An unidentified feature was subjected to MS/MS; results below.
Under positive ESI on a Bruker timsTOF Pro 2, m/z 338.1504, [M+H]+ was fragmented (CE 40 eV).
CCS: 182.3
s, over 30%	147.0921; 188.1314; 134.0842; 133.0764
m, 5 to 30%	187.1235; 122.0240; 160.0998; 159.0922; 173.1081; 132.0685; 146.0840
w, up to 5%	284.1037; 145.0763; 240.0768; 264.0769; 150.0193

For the [M+H]+ case the neutral comes to 338.1504 - 1.0073 = 337.1431 Da.
At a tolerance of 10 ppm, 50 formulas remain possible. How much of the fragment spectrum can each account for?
C10H21FN7O3P +1.1 ppm, 97%
C19H19N3O3 +1.4 ppm, 99%
C16H20FN3O4 -2.0 ppm, 97%
C13H20N7O2P +4.5 ppm, 98%
C12H16FN9O2 +6.0 ppm, 98%
Rather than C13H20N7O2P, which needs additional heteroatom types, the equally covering C19H19N3O3 is selected (+1.4 ppm, RDBE 12).
Main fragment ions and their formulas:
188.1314 C12H16N2+, loss of C7H4NO3
187.1235 C12H15N2+, loss of C7H5NO3
173.1081 C11H13N2+, loss of C8H7NO3
160.0998 C10H12N2+, loss of C9H8NO3
159.0922 C10H11N2+, loss of C9H9NO3
147.0921 C9H11N2+, loss of C10H9NO3
134.0842 C8H10N2+, loss of C11H10NO3
133.0764 C8H9N2+, loss of C11H11NO3
122.0240 C6H4NO2+, loss of C13H16N2O
Each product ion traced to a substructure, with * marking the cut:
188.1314 *N1CCN(CC2CC2)c2ccccc21
187.1235 *N1CCN(CC2CC2)c2ccccc21
147.0921 *CN1CCN(*)c2ccccc21
134.0842 *N1CCN(*)c2ccccc21
Name: 6-[4-(cyclopropylmethyl)-1,2,3,4-tetrahydroquinoxaline-1-carbonyl]pyridine-3-carboxylic acid; Formula: C19H19N3O3; SMILES: N1(CC2CC2)CCN(C(=O)c2ccc(C(=O)O)cn2)c2ccccc21
